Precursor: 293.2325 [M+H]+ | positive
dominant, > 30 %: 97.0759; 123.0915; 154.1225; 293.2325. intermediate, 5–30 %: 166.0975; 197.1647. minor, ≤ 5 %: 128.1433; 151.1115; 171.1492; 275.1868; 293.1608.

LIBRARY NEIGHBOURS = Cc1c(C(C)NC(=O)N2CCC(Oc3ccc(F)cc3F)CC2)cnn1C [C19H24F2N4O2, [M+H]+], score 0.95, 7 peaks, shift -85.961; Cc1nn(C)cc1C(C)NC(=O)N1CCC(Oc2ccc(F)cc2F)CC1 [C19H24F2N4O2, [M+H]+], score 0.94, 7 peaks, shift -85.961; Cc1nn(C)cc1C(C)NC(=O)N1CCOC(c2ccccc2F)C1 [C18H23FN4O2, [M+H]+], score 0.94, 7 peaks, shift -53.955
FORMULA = C16H28N4O
SMILES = Cc1c(C(C)NC(=O)N(C)CC2CCCCC2)cnn1C
INSTRUMENT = Orbitrap ID-X
COLLISION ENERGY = 20% (normalized)
